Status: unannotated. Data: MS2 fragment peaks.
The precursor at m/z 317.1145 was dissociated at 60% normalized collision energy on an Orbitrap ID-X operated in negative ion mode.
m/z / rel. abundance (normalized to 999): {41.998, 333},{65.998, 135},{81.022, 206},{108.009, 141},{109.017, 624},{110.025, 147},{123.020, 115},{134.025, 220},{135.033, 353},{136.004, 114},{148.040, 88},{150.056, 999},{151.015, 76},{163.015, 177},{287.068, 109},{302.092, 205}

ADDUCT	[M-H]-
NEUTRAL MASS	318.1216
FORMULA	C16H18N2O5
GROUPS	amide; methoxy; benzene ring; pyridine
SMILES	COc1ccc(CNC(=O)c2cc(=O)c(OC)c[nH]2)cc1OC
